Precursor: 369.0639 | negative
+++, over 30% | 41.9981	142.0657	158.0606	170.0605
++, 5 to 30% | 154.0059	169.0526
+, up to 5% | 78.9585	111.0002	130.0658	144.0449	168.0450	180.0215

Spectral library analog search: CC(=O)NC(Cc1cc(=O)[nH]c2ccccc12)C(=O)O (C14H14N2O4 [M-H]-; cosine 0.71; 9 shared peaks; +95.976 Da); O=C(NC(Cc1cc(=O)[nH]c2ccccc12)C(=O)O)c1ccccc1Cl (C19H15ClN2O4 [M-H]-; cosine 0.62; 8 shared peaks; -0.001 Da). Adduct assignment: [M-H]-. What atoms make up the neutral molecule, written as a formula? C19H15ClN2O4. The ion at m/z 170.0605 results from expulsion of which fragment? C8H6ClNO3. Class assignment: Benzene and substituted derivatives / Benzoic acids and derivatives. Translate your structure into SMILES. O=C(NC(Cc1cc(=O)[nH]c2ccccc12)C(=O)O)c1ccc(Cl)cc1. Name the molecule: rebamipide. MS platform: Orbitrap ID-X. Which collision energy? NCE 60.
